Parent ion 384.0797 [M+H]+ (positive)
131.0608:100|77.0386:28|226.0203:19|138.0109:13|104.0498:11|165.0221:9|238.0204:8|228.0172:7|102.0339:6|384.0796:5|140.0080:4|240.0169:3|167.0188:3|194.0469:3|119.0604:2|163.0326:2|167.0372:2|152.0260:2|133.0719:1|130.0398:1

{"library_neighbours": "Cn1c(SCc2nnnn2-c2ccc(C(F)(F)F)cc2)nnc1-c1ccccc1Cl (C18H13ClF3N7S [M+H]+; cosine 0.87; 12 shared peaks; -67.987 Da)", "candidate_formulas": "C17H14ClN7S (+1.1 ppm), C15H10FN9OS (+2.9 ppm), C23H14NO3P (+3.4 ppm), C11H18F4NO7P (-8.6 ppm), C24H11F2NO2 (-8.8 ppm); 169 CHNOPSFCl formulas within 10 ppm", "formula": "C17H14ClN7S", "fragments": "238.0204 C10H9ClN3S+; 226.0203 C9H9ClN3S+; 77.0386 C6H5+", "rdbe": "14", "groups": "thioether, benzene ring, aryl chloride", "name": "5-({[5-(2-chlorophenyl)-4-methyl-4H-1,2,4-triazol-3-yl]sulfanyl}methyl)-1-phenyl-1H-1,2,3,4-tetrazole", "smiles": "c1ccc(-n2nnnc2CSc2nnc(-c3ccccc3Cl)n2C)cc1", "instrument": "Bruker timsTOF Pro 2", "collision_energy": "stepped 20/40/60 eV", "ccs": "190.6"}
